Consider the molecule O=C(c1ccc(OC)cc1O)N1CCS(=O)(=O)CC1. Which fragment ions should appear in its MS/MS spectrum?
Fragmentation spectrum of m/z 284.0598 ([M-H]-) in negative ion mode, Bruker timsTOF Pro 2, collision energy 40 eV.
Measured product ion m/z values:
{151.028, 1.00} <C7H5NO3->|{177.044, 0.99} <C9H7NO3->|{90.987, 0.92} <C2H3O2S->|{166.052, 0.76} <C8H8NO3->|{136.017, 0.64}|{133.018, 0.63} <C7H3NO2->|{192.067, 0.63} <C10H10NO3->|{148.040, 0.57} <C8H6NO2->
CCS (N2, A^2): 161.9
